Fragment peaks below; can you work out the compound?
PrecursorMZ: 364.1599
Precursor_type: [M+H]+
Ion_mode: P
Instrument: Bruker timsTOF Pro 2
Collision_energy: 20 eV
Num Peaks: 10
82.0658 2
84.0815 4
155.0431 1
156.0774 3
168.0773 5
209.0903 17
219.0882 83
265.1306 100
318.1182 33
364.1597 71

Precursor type [M+H]+; M(neutral) = 364.1599 - 1.0073 = 363.1526 Da.
Mass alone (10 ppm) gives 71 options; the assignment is C14H20F3N5O3, error +2.2 ppm, RDBE 6.
Annotated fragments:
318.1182 C12H15F3N5O2+, loss of ethanol (C2H6O)
265.1306 C12H17N4O3+, loss of C2H4F3N
209.0903 C8H12F3N2O+, loss of C6H9N3O2
168.0773 C7H10N3O2+, loss of C7H11F3N2O
84.0815 C5H10N+, loss of C9H11F3N4O3; tetrahydropyridinium (piperidine type)
Assign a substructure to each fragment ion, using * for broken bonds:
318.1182 *C(=O)c1c[nH]n(C2CCN(C(=O)NCC(F)(F)F)CC2)c1=N
265.1306 *C(=O)N1CCC(n2[nH]cc(C(=O)OCC)c2=N)CC1
209.0903 *C1CCN(C(=O)NCC(F)(F)F)CC1
168.0773 *C(*)n1[nH]cc(C(=O)OCC)c1=N
Structure: CCOC(=O)c1c[nH]n(C2CCN(C(=O)NCC(F)(F)F)CC2)c1=N (C14H20F3N5O3).
